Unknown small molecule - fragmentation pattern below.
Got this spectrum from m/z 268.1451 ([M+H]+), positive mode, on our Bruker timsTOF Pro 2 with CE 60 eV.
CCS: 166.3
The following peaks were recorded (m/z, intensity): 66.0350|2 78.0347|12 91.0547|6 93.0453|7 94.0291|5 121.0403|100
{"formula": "C16H17N3O", "smiles": "CC1CN(C(=O)Nc2cccnc2)C1c1ccccc1"}
